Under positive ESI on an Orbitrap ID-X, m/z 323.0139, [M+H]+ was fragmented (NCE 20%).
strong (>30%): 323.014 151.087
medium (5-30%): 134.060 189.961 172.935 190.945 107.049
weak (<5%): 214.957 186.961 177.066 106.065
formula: C12H11BrN4O2
groups: amide; methoxy; benzene ring; pyrazole; aryl bromide
name: 4-bromo-N'-(2-methoxybenzylidene)-1H-pyrazole-5-carbohydrazide
smiles: COc1ccccc1C=NNC(=O)c1[nH]ncc1Br
